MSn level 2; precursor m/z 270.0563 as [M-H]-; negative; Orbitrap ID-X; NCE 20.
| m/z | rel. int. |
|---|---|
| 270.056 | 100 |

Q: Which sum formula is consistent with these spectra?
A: C15H10FNO3
